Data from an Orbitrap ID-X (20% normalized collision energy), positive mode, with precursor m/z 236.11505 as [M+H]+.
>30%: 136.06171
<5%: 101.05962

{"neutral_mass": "235.1069", "formula": "C10H13N5O2", "fragments": "136.06171 C5H6N5+", "smiles": "CC1OC(n2cnc3c(N)ncnc32)CC1O", "name": "2',5'-Dideoxyadenosine"}
